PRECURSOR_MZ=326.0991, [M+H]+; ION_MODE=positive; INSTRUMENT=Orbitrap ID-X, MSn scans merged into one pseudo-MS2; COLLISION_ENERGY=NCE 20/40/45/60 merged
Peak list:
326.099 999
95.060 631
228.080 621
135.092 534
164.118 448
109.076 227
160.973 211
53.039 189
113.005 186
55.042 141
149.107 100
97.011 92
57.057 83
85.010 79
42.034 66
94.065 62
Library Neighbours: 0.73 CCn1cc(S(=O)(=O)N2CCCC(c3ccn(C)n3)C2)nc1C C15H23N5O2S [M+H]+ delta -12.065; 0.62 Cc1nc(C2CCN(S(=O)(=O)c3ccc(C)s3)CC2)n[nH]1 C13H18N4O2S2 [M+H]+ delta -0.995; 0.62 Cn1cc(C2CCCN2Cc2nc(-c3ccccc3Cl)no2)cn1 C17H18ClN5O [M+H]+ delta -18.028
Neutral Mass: 325.0919
Formula: C14H19N3O2S2
Smiles: Cc1ccc(S(=O)(=O)N2CCCC(c3ccn(C)n3)C2)s1
